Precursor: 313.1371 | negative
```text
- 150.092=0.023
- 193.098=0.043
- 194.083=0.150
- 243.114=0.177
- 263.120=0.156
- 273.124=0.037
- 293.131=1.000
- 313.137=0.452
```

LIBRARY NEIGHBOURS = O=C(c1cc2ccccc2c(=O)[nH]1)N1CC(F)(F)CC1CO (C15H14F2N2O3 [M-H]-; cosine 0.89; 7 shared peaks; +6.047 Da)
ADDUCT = [M-H]-
NEUTRAL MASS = 314.1442
CANDIDATE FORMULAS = C15H20F2N2O3 (+0.6 ppm), C9H22N4O8 (+2.0 ppm), C12H21F3N2O4 (-3.1 ppm); 40 CHNOPSFCl formulas within 10 ppm
FORMULA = C15H20F2N2O3
NEUTRAL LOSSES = FH (hydrogen fluoride) to 293.131
SMILES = CC(C)Cc1cc(C(=O)N2CC(F)(F)CC2CO)cc(O)n1
INSTRUMENT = Bruker timsTOF Pro 2
COLLISION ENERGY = 20 eV
CCS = 177.1
